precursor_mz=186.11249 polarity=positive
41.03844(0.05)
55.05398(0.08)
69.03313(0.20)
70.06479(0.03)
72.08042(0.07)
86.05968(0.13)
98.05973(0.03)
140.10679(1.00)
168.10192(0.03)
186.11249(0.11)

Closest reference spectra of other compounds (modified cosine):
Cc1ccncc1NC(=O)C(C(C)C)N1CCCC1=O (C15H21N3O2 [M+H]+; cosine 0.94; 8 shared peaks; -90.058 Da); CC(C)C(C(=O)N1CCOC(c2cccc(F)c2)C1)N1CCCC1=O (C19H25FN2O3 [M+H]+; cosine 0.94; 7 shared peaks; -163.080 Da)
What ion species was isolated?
[M+H]+
What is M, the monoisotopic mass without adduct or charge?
185.1052
Possible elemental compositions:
C9H15NO3 (+0.1 ppm)
Which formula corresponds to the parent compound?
C9H15NO3
Tentative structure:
CC(C)C(C(=O)O)N1CCCC1=O
Instrument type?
Orbitrap ID-X
CE:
stepped or merged NCE 15/20/60
